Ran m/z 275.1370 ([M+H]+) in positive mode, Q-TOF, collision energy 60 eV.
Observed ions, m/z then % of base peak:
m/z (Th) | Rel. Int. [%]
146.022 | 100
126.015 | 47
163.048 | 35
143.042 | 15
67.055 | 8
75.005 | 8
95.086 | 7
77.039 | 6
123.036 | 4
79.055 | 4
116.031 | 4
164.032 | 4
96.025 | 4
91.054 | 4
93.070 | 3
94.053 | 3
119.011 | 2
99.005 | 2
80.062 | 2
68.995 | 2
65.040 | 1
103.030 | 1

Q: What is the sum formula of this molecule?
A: C13H17F3N2O
Q: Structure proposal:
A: OCC1CCC(Nc2ccc(C(F)(F)F)cn2)CC1
